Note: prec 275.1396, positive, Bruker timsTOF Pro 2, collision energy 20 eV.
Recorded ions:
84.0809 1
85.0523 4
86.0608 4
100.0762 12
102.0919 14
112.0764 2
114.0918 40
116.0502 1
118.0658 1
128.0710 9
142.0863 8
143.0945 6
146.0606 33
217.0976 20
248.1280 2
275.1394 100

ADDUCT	[M+H]+
FORMULA	C15H18N2O3
SMILES	CC1COCCN1C(=O)COc1ccc(CC#N)cc1
